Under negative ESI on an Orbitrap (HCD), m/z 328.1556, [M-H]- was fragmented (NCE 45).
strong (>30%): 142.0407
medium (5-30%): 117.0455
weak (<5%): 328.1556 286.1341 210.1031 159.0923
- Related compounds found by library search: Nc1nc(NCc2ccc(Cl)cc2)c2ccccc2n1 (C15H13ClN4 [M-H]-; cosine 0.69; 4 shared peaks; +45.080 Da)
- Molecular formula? C20H19N5
- Classification: Benzenoids > Benzene and substituted derivatives > Benzonitriles
- Give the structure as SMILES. Cc1cc(C)c(Nc2ccnc(Nc3ccc(C#N)cc3)n2)c(C)c1
- Exam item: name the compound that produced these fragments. Dapivirine
